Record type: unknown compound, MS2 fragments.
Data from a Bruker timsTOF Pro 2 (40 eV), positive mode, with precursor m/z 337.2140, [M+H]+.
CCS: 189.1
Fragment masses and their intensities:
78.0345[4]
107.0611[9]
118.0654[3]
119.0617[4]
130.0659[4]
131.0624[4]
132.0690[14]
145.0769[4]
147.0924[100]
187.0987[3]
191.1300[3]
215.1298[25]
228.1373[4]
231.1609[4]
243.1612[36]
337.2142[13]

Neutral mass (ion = [M+H]+): 337.2140 - 1.0073 = 336.2067 Da.
Against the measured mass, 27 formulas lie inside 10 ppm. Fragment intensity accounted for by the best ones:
C19H24N6 +1.4 ppm, 98%
C16H25FN6O -2.0 ppm, 100%
C18H28N2O4 +5.4 ppm, 98%
Tie-break: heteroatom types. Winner C19H24N6 (+1.4 ppm, RDBE 11); runner-up C16H25FN6O needs more element kinds.
Interpretation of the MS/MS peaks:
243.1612 C14H19N4+, loss of C5H6N2
231.1609 C13H19N4+, loss of C6H6N2
215.1298 C12H15N4+, loss of C7H10N2
147.0924 C9H11N2+, loss of C10H14N4
132.0690 C8H8N2+, loss of C11H17N4
107.0611 C6H7N2+, loss of C13H18N4
78.0345 C5H4N+, loss of C14H21N5
Assigned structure N(c1nccn2nc(C(C)(C)C)cc12)C1CCN(c2ccccn2)C1; molecular formula C19H24N6.
Any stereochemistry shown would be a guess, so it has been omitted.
